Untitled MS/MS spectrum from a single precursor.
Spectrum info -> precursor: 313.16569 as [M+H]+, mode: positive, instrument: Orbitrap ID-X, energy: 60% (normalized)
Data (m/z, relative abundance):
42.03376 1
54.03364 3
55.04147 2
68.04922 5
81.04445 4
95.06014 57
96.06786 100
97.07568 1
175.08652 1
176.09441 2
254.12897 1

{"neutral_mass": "312.1586", "formula": "C17H20N4O2", "groups": "amide, benzene ring, indole, imidazole", "smiles": "c1(C)cccc2c(NC(C)=O)c(OCc3cncn3C)n(C)c12"}
